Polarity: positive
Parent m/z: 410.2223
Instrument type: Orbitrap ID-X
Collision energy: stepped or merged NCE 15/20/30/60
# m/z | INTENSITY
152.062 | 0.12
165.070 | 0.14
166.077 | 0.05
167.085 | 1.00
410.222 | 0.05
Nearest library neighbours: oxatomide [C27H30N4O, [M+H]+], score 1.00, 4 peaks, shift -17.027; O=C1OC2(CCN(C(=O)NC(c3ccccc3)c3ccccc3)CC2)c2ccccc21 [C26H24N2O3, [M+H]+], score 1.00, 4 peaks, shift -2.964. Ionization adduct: [M+H]+. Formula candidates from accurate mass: C27H27N3O (-1.0 ppm), C14H26F3N9O2 (-2.8 ppm), C20H24FN9 (+2.8 ppm); 33 CHNOPSFCl formulas within 5 ppm. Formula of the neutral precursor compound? C27H27N3O. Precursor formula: C27H28N3O+. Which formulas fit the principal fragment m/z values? 167.085 C13H11+, 166.077 C13H10+, 165.070 C13H9+. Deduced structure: O=C(Cc1c[nH]c2ccccc12)N1CCN(C(c2ccccc2)c2ccccc2)CC1.
